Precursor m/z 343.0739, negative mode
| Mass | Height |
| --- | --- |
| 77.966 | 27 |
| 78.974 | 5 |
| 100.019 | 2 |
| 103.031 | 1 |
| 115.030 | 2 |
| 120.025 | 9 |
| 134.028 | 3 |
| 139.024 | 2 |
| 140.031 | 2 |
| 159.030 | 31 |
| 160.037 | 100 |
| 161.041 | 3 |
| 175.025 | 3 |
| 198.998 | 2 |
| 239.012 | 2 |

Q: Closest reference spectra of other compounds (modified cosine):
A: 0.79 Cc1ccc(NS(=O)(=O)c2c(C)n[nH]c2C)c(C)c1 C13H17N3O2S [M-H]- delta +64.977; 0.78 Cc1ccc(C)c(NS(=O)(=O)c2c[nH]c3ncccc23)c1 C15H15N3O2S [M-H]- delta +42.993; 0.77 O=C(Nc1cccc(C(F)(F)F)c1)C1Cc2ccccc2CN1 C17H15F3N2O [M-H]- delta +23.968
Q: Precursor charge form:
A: [M-H]-
Q: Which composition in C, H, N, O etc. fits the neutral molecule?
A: C15H15F3N2O2S
Q: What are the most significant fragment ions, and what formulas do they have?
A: 160.037 C7H5F3N-; 77.966 NO2S-
Q: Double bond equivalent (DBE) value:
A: 8
Q: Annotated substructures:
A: aniline nitrogen, sulfonamide, benzene ring, trifluoromethyl
Q: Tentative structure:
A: Cc1ccccc1CNc1ccc(S(N)(=O)=O)c(C(F)(F)F)c1
Q: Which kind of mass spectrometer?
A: Bruker timsTOF Pro 2
Q: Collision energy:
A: 60 eV
Q: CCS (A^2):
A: 175.1
